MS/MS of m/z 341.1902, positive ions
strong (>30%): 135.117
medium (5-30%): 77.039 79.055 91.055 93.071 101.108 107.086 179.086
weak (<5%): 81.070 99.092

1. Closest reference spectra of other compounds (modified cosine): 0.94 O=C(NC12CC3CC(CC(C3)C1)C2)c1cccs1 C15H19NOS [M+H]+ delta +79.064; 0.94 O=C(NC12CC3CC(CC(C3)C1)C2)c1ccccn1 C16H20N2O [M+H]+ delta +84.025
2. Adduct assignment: [M+H]+
3. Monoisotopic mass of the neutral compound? 340.1821
4. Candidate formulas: C17H28N2O3S (+2.5 ppm), C16H30ClFO4 (+3.7 ppm), C12H29ClN6OS (+5.0 ppm), C12H26F2N6OS (-8.1 ppm); 40 CHNOPSFCl formulas within 10 ppm
5. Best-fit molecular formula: C17H28N2O3S
6. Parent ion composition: C17H29N2O3S+
7. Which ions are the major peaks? 135.117 C10H15+; 107.086 C8H11+; 101.108 C5H13N2+; 99.092 C5H11N2+; 93.071 C7H9+; 81.070 C6H9+; 79.055 C6H7+
8. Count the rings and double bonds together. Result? 5
9. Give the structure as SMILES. CS(=O)(=O)N1CCCN(C(=O)C2C3CC4CC(C3)CC2C4)CC1
10. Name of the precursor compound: 1-(adamantane-2-carbonyl)-4-methanesulfonyl-1,4-diazepane
11. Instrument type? Bruker timsTOF Pro 2
12. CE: 60 eV
13. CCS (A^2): 173.5
